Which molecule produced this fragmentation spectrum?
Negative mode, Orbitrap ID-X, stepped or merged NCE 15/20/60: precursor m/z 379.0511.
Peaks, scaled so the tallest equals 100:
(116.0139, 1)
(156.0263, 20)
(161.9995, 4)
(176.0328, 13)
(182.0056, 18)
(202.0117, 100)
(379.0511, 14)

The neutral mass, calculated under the [M-H]- assumption, is 379.0511 + 1.0073 = 380.0584 Da.
95 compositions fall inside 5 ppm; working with C15H10F6N2O3 (-3.1 ppm; RDBE 9).
Diagnostic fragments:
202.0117 C8H3F3NO2-, loss of C7H6F3NO
182.0056 C8H2F2NO2-, loss of C7H7F4NO
176.0328 C7H5F3NO-, loss of C8H4F3NO2
161.9995 C8HFNO2-, loss of C7H8F5NO
156.0263 C7H4F2NO-, loss of C8H5F4NO2
The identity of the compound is O=C(Nc1cc(C(F)(F)F)ccc1O)Nc1cc(C(F)(F)F)ccc1O, formula C15H10F6N2O3.
